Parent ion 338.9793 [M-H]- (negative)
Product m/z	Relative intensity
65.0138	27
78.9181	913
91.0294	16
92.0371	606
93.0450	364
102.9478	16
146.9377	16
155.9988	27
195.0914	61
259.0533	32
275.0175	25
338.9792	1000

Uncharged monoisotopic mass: 339.9881. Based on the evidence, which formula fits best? C13H13BrN2O2S. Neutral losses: BrH (hydrogen bromide) to 259.0533. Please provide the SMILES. Cc1cc(Br)c(S(=O)(=O)Nc2ccncc2)cc1C. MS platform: Orbitrap ID-X. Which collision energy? merged NCE 20/45/60.
